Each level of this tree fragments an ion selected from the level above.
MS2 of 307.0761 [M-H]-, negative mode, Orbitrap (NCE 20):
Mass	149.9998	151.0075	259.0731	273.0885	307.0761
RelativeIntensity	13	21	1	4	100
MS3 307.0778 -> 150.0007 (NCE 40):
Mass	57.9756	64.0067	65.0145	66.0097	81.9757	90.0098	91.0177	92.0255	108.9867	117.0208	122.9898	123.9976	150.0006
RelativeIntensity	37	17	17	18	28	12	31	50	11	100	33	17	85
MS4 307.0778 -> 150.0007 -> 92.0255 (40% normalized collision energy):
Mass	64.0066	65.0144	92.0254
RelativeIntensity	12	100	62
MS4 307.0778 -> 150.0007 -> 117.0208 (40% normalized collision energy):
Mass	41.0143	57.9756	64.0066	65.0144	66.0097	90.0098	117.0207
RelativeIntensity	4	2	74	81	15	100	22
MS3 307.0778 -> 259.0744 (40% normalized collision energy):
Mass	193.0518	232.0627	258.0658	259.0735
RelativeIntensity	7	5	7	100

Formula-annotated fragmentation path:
C15H11N6S- -(C10H9N2)-> C5H2N4S- -(HS)-> C5HN4-
C15H11N6S- -(CH4S)-> C14H7N6-
Q: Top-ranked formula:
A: C15H12N6S
Q: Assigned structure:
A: Cc1nc2ccccc2nc1CSc1ncnc2nc[nH]c12
